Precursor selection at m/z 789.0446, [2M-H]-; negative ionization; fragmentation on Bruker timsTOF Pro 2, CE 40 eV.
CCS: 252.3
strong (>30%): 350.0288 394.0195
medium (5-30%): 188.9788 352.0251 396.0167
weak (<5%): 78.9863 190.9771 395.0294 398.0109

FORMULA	C14H18ClNO6S2
RDBE	6
SMILES	Cc1c(Cl)cc(S(=O)(=O)N2CCC(CS(C)(=O)=O)C2)cc1C(=O)O
NAME	3-chloro-5-{[3-(methanesulfonylmethyl)pyrrolidin-1-yl]sulfonyl}-2-methylbenzoic acid
